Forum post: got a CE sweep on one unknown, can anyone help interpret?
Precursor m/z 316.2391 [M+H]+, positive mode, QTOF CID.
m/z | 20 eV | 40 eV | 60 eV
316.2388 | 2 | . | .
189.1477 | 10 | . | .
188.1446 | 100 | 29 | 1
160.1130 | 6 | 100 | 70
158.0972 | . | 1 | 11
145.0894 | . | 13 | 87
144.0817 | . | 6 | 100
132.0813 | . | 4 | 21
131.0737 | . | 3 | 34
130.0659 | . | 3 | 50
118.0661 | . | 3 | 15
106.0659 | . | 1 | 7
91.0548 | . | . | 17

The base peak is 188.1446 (C13H18N+) when the collision energy is low and 144.0817 (C10H10N+) when it is high.
{"fragments": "188.1446 C13H18N+; 160.1130 C11H14N+; 158.0972 C11H12N+; 145.0894 C10H11N+; 144.0817 C10H10N+; 132.0813 C9H10N+; 131.0737 C9H9N+; 130.0659 C9H8N+", "formula": "C19H29N3O", "name": "1-({2-[(1-cyclobutylethyl)amino]phenyl}methyl)piperidine-3-carboxamide", "smiles": "CC(Nc1ccccc1CN1CCCC(C(N)=O)C1)C1CCC1"}
